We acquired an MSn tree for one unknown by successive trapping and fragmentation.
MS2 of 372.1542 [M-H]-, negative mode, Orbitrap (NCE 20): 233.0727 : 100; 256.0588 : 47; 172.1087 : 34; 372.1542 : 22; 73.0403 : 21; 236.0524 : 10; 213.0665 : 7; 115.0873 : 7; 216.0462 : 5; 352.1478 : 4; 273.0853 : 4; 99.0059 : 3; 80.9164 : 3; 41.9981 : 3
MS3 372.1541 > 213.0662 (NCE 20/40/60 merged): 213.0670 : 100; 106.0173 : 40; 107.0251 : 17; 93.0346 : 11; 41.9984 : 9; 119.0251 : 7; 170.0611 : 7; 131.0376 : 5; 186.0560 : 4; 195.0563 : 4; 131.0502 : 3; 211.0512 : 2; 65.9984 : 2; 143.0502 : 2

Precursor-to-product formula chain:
C17H21F3N3O3- -(C5H12F3NO)-> C12H9N2O2-
Question: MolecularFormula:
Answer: C17H22F3N3O3
Question: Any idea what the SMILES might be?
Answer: CC(C)(C)NC(=O)NC(=O)CNC1Cc2ccccc2OC1C(F)(F)F
